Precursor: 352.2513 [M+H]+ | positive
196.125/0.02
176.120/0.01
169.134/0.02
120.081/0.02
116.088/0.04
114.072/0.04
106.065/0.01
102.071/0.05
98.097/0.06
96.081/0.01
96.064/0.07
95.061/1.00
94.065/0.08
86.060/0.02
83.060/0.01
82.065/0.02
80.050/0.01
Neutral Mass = 351.2434
Candidate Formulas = C18H30FN5O (+1.7 ppm), C18H33N5S (-4.7 ppm), C21H29N5 (+4.9 ppm), C15H34FN5OS (-7.9 ppm), C18H35F2NOS (+9.3 ppm); 16 CHNOPSFCl formulas within 10 ppm
Formula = C18H30FN5O
Smiles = CN(CC(=O)NCC1CCC1)CC1CC(F)CN1Cc1nccn1C
Instrument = Bruker timsTOF Pro 2
Collision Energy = 60 eV
Ccs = 187.1
